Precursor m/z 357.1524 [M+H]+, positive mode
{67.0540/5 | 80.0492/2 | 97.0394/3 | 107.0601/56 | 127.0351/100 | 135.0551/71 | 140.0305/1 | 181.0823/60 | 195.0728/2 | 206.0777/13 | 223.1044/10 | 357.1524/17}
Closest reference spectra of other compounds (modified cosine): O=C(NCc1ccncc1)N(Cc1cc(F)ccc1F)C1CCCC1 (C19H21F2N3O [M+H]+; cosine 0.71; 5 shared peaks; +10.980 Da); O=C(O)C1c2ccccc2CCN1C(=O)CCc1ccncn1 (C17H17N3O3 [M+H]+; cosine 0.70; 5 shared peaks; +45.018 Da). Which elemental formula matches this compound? C19H18F2N4O. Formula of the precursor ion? C19H19F2N4O+. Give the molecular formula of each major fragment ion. 223.1044 C12H13F2N2+, 181.0823 C11H11F2+, 135.0551 C7H7N2O+, 127.0351 C7H5F2+, 107.0601 C6H7N2+. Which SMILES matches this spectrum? c1cc(F)cc(F)c1C1(c2noc(CCc3cnccn3)n2)CCCC1. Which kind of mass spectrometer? Orbitrap ID-X. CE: NCE 20/30/60 merged.
